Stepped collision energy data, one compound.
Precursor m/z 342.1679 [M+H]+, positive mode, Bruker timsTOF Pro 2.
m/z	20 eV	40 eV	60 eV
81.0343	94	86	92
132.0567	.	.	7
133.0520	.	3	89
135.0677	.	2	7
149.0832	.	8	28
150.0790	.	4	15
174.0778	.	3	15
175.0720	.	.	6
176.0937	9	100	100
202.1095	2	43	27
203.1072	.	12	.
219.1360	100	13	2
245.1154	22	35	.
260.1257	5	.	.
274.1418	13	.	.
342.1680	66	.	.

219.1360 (C10H15N6+) rules the low-energy spectrum, and 176.0937 (C8H10N5+) rules the high-energy one.
FRAGMENTS	274.1418 C12H16N7O+, 245.1154 C11H13N6O+, 219.1360 C10H15N6+, 202.1095 C10H12N5+, 176.0937 C8H10N5+, 174.0778 C8H8N5+, 150.0790 C6H8N5+, 133.0520 C6H5N4+
FORMULA	C16H19N7O2
SMILES	Cn1ncc2c(N3CCN(C(=O)NCc4ccco4)CC3)ncnc21
